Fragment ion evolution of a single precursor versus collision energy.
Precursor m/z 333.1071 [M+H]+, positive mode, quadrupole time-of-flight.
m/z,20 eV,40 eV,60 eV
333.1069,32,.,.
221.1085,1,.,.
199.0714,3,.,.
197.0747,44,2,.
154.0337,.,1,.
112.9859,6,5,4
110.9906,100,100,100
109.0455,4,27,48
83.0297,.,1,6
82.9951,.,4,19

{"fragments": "197.0747 C9H13N2OS+, 109.0455 C7H6F+, 82.9951 C4H3S+", "formula": "C17H17FN2O2S", "smiles": "c1ccc(CC(=O)N2CCN(C(=O)c3ccsc3)CC2)c(F)c1"}
